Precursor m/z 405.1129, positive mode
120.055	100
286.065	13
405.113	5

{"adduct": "[M+H]+", "formula": "C20H16N6O2S", "groups": "amide; lactam; benzene ring; imidazole; thiazole", "smiles": "n1c(NC(=O)c2nccn3ccnc23)sc(C)c1-c1ccc2c(c1)CCC(=O)N2", "instrument": "Orbitrap ID-X", "collision_energy": "NCE 30"}
